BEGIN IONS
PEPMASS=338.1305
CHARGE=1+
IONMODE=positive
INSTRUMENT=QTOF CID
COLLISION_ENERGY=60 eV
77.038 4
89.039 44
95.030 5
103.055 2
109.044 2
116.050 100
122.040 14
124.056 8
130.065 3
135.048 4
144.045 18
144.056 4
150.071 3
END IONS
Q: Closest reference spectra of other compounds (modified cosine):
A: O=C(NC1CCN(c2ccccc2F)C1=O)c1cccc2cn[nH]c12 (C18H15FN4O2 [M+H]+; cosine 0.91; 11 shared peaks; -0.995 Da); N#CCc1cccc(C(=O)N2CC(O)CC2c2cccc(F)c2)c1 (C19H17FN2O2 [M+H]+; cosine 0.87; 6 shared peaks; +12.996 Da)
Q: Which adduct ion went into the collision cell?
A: [M+H]+
Q: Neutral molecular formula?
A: C19H16FN3O2
Q: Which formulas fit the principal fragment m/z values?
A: 144.045 C9H6NO+; 124.056 C7H7FN+; 122.040 C7H5FN+; 116.050 C8H6N+; 89.039 C7H5+
Q: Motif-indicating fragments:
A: 77.038 = phenyl
Q: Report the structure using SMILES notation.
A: N#CCc1cccc(C(=O)NC2CCN(c3ccccc3F)C2=O)c1
